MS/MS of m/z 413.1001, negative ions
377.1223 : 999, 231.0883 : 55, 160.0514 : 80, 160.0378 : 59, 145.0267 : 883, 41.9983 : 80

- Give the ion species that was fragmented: [M+Cl]-
- Exact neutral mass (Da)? 378.1304
- Which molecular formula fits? C18H17F3N4O2
- Give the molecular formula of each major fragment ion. 377.1223 C18H16F3N4O2-; 160.0514 C8H6N3O-; 145.0267 C7H4F3-
- Top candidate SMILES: CCN1CCN(c2ccc(NC(=O)c3ccc(C(F)(F)F)cc3)cn2)C1=O
- Instrument: Orbitrap ID-X, MSn scans merged into one pseudo-MS2
- Energy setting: NCE 15/20/40/60 merged
